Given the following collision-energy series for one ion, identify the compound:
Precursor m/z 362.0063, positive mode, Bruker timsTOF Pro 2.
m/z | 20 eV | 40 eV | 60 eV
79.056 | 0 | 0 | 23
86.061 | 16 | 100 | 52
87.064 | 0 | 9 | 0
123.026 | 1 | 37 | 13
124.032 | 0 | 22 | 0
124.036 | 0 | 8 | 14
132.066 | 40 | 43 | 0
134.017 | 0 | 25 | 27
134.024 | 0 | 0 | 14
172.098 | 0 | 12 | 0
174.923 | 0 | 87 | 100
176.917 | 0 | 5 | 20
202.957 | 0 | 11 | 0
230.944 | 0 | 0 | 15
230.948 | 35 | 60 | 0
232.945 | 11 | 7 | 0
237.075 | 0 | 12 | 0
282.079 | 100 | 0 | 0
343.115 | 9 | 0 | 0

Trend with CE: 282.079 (C13H16NO4S+) dominant early, 174.923 (C5H4BrS+) dominant late.
Question: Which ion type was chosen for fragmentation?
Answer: [M+H]+
Question: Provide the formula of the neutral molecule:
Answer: C13H16BrNO4S
Question: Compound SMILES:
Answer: O=C(O)C1CN(C(=O)CCCc2ccc(Br)s2)CCO1
